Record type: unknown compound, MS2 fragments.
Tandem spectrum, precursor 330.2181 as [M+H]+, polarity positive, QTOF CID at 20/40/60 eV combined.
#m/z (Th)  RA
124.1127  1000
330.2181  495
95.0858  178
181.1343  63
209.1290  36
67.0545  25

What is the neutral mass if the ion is [M+H]+? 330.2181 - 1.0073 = 329.2108 Da.
Mass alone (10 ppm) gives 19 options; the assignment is C19H27N3O2, error +1.5 ppm, RDBE 8.
Observed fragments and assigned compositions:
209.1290 C11H17N2O2+, loss of C8H11N
181.1343 C10H17N2O+, loss of C9H11NO
124.1127 C8H14N+, loss of C11H14N2O2
95.0858 C7H11+, loss of C12H17N3O2
Assigned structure C1CC2CCN(CC(=O)NCC(=O)Nc3ccccc3CC)C2C1; molecular formula C19H27N3O2.
